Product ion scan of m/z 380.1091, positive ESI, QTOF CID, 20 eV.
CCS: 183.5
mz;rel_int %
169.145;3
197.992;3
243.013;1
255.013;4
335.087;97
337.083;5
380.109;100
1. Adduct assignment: [M+H]+
2. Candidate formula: C16H22BrN5O
3. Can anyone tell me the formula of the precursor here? C16H23BrN5O+
4. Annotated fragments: 335.087 C15H20BrN4+; 255.013 C10H12BrN2O+
5. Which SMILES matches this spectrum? CN(Cc1n[nH]c(C(C)(C)C)n1)C(C(N)=O)c1cccc(Br)c1
